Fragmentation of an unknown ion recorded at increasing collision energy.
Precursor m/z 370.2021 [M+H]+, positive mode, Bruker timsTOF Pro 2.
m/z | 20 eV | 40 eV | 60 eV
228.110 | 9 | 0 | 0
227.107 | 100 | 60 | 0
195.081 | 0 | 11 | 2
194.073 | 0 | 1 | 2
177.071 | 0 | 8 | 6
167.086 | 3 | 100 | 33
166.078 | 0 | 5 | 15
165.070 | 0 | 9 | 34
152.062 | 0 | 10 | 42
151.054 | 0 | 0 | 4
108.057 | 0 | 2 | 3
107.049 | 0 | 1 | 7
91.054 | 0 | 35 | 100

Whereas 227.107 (C15H15O2+) is the most intense fragment under gentle conditions, 91.054 (C7H7+) prevails under harsh ones.
Fragments	227.107 C15H15O2+; 195.081 C14H11O+; 167.086 C13H11+; 166.078 C13H10+; 165.070 C13H9+; 152.062 C12H8+; 91.054 C7H7+
Formula	C22H27NO4
Smiles	COc1ccc(CN2CCOC3(CCOC3)C2)cc1OCc1ccccc1
